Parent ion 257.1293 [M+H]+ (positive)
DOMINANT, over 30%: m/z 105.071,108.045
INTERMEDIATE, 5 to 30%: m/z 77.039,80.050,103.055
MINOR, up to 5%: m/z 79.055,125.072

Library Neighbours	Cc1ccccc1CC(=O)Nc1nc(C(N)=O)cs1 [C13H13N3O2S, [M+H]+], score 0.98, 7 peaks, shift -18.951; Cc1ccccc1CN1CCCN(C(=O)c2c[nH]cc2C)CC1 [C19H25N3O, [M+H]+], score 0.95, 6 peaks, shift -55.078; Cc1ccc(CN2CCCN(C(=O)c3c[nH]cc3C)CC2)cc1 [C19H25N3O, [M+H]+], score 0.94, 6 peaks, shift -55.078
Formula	C15H16N2O2
Precursor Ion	C15H17N2O2+
Fragments	125.072 C6H9N2O+; 108.045 C6H6NO+; 105.071 C8H9+; 103.055 C8H7+; 80.050 C5H6N+; 79.055 C6H7+; 77.039 C6H5+
Groups	amide; benzene ring; pyridine
Smiles	Cc1cccc(CC(=O)NCc2ncccc2O)c1
Name	N-[(3-hydroxypyridin-2-yl)methyl]-2-(3-methylphenyl)acetamide
Instrument	Bruker timsTOF Pro 2
Collision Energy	40 eV
